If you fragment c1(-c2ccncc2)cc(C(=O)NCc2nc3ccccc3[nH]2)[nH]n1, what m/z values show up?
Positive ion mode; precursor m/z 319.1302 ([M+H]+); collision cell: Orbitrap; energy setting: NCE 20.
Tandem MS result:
319.131,1000 [C17H15N6O+]
131.060,343 [C8H7N2+]
148.087,98 [C8H10N3+]
189.077,35 [C9H9N4O+]
190.061,21
